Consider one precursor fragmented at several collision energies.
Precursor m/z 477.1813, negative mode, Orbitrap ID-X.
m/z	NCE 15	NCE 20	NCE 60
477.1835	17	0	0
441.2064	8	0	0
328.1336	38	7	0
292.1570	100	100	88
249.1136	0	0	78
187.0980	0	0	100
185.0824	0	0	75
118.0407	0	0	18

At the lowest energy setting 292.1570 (C17H18N5-) is the base peak; at the highest, 187.0980 (C10H11N4-) is.
{"adduct": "[M+Cl]-", "formula": "C25H26N6O2", "class": "Benzenoids > Benzene and substituted derivatives", "smiles": "C12(CCN(C(=O)Nc3ccc(OC)cc3)C1)Nc1cccnc1N=C2NCc1ccccc1"}
